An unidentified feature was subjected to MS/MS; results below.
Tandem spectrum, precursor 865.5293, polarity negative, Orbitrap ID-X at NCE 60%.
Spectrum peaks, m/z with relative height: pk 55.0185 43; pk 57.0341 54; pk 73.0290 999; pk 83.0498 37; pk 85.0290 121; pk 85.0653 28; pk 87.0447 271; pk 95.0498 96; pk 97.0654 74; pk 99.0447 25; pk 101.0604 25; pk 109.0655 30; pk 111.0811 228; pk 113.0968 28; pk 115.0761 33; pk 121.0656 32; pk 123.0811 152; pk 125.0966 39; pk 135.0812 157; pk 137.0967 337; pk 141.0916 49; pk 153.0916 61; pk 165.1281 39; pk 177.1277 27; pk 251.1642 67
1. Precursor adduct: [M-H]-
2. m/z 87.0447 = C4H7O2-
3. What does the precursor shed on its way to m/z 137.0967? C38H64O13
4. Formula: C47H78O14
5. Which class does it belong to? Fatty Acyls / Fatty acids and conjugates
6. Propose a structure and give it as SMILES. COC1CCC(OC2CC(C3(C)CCC4(CC(O)C(C)C(C(C)C=C(C)C(=O)C(C)CC(C)C(=O)O)O4)O3)OC3(OC(C4OC(O)(CO)C(C)CC4C)CC3C)C2C)OC1C
7. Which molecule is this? Dianemycin
